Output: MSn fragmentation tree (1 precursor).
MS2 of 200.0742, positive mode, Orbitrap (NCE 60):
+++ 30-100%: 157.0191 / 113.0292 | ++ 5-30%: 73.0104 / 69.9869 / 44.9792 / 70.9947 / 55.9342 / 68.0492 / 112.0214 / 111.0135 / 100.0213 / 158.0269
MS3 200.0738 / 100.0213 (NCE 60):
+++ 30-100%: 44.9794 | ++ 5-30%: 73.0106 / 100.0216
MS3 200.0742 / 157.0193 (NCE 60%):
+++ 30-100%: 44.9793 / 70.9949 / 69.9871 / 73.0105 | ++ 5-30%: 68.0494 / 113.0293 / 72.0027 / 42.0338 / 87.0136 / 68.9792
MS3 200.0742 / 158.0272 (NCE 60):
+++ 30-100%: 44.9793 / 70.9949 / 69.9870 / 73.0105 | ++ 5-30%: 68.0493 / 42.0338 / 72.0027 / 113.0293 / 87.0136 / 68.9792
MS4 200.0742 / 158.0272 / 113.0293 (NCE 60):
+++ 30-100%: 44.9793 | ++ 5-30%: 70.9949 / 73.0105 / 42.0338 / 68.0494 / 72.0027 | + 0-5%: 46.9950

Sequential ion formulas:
C9H14NO2S+, minus C5H8O2 gives C4H6NS+
C9H14NO2S+, minus C3H7 gives C6H7NO2S+
C9H14NO2S+, minus C3H6 gives C6H8NO2S+, minus CHO2 gives C5H7NS+
{"adduct": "[M+H]+", "formula": "C9H13NO2S", "smiles": "c1(CC(C)C)nc(C)c(C(=O)O)s1", "name": "4-methyl-2-(2-methylpropyl)-1,3-thiazole-5-carboxylic acid"}
